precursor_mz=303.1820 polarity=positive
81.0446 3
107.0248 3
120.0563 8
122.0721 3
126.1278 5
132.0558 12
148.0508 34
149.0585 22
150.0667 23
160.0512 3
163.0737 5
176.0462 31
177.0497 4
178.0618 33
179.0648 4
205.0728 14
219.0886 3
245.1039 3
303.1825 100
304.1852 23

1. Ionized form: [M+H]+
2. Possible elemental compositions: C16H22N4O2 (+1.5 ppm), C16H30OS2 (+3.0 ppm), C13H26ClF3N2 (+3.5 ppm), C11H23ClN8 (+4.3 ppm), C10H24F2N4O4 (-6.1 ppm); 16 CHNOPSFCl formulas within 10 ppm
3. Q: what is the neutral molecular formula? C16H22N4O2
4. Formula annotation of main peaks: 205.0728 C9H9N4O2+, 178.0618 C8H8N3O2+, 176.0462 C8H6N3O2+, 150.0667 C7H8N3O+, 148.0508 C7H6N3O+, 132.0558 C7H6N3+, 126.1278 C8H16N+, 120.0563 C6H6N3+
5. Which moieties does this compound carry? amide; pyridine; pyrrolidine; imidazole
6. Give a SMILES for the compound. CC(C)CC1CCN(C(=O)c2cc(=O)[nH]c3ncn(C)c23)C1
7. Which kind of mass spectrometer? Bruker timsTOF Pro 2
8. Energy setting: 40 eV
9. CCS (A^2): 178.3
